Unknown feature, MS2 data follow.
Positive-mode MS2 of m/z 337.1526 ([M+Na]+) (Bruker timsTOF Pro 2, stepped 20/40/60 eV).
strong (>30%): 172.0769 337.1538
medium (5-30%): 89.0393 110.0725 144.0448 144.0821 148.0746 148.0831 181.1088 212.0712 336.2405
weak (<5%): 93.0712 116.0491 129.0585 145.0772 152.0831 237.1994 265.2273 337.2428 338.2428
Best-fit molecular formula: C18H22N2O3. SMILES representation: CCn1cc(C(=O)N(CC(C)C(=O)O)C2CC2)c2ccccc21.
